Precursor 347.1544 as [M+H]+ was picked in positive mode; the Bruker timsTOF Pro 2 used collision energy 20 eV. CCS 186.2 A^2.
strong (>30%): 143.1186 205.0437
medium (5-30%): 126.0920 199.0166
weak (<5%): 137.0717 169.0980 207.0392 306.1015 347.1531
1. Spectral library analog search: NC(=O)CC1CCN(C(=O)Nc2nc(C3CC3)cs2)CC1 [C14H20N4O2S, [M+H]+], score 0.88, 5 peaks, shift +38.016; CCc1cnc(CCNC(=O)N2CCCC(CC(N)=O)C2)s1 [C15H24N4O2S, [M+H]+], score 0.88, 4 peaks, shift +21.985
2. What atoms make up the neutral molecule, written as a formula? C17H22N4O2S
3. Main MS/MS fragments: 205.0437 C10H9N2OS+; 143.1186 C7H15N2O+; 126.0920 C7H12NO+
4. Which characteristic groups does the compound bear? amide, urea, benzene ring, piperidine, thiazole
5. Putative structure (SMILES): CCc1ccc2nc(NC(=O)N3CCC(CC(N)=O)CC3)sc2c1
